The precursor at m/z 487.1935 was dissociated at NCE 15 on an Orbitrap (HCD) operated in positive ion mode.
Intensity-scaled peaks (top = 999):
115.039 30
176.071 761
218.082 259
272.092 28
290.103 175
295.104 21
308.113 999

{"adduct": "[M+NH4]+", "neutral_mass": "469.1584", "precursor_ion": "C21H31N2O11+", "formula": "C21H27NO11", "class": "Indoles and derivatives / Indolyl carboxylic acids and derivatives", "groups": "carboxylic acid; alcohol; glycoside; benzene ring; indole", "smiles": "C1(O)C(O)COC(n2cc(CC(=O)O)c3ccccc32)C1OC1OC(CO)C(O)C(O)C1O"}
